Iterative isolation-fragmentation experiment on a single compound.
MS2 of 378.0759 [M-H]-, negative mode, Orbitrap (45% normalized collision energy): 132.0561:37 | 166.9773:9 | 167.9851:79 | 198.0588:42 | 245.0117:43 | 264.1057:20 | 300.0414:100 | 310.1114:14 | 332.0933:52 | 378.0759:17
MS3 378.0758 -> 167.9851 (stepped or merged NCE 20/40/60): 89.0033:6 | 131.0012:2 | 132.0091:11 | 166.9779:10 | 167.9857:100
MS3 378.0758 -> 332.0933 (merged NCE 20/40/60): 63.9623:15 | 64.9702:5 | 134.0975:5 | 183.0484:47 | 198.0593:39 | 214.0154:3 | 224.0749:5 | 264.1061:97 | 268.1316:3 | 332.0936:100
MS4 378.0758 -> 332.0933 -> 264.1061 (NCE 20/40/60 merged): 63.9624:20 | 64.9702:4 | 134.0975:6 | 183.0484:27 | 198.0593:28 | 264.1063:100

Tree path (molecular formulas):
C19H13ClN5O2- -(C12H10N4)-> C7H3ClNO2-
Give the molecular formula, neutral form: C19H14ClN5O2. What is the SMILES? Cc1[nH]nc2ncc(C(=O)Nc3ccc(Oc4ccncc4)c(Cl)c3)cc12.
